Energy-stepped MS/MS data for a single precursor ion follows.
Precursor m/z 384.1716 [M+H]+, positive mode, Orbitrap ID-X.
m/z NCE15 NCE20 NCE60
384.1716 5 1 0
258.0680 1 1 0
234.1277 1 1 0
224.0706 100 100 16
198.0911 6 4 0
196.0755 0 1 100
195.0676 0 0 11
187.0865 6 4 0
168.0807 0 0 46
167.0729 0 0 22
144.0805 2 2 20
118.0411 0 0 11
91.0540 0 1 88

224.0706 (C14H10NO2+) rules the low-energy spectrum, and 196.0755 (C13H10NO+) rules the high-energy one.
Which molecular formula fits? C24H21N3O2. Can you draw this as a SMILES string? O=C(NCCc1c[nH]c2ccccc12)c1cc2occc2n1Cc1ccccc1.
